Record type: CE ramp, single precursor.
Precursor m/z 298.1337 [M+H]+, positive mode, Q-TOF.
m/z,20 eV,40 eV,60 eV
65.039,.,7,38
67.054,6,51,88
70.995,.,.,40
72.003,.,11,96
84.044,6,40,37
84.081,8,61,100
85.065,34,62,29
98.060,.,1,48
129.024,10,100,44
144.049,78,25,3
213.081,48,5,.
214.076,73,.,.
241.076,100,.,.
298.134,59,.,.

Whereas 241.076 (C9H13N4O2S+) is the most intense fragment under gentle conditions, 84.081 (C5H10N+) prevails under harsh ones.
Label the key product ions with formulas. 241.076 C9H13N4O2S+, 214.076 C7H12N5OS+, 213.081 C8H13N4OS+, 144.049 C6H10NOS+, 129.024 C3H5N4S+, 98.060 C5H8NO+, 85.065 C5H9O+, 84.081 C5H10N+
Formula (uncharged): C12H19N5O2S
SMILES: C=CCNC(=O)C(C)Sc1nnnn1C1CCOCC1
